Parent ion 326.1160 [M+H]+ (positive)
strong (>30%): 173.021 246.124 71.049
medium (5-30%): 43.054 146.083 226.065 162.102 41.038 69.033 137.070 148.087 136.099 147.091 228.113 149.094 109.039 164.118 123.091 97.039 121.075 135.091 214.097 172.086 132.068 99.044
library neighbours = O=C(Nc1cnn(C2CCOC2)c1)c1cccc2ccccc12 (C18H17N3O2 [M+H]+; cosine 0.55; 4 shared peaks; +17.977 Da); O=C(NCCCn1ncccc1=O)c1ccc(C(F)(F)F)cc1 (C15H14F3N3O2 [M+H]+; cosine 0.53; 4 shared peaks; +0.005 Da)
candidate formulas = C11H17F2N3O6 (+0.6 ppm), C14H19N3O4S (-2.8 ppm), C8H18F3N3O7 (-3.0 ppm); 27 CHNOPSFCl formulas within 5 ppm
formula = C14H19N3O4S
fragments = 246.124 C13H16N3O2+; 226.065 C9H12N3O2S+; 162.102 C9H12N3+; 146.083 C9H10N2+; 71.049 C4H7O+; 69.033 C4H5O+; 43.054 C3H7+; 41.038 C3H5+
smiles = Cc1cc2c(cc1NC(=O)C1CCOC1)N(C)S(=O)(=O)N2C
instrument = Orbitrap ID-X
collision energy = NCE 60%
